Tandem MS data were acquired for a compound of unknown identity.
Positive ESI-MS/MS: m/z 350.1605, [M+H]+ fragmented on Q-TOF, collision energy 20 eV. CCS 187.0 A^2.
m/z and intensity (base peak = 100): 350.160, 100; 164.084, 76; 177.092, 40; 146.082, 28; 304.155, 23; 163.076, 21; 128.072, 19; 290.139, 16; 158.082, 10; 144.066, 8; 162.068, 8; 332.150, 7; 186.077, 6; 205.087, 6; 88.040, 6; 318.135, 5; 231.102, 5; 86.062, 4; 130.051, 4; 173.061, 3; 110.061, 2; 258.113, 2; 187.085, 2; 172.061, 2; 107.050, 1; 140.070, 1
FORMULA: C18H23NO6
SMILES: CC=Cc1ccc(OCC(=O)N2CCOC(CC(=O)O)C2)c(OC)c1
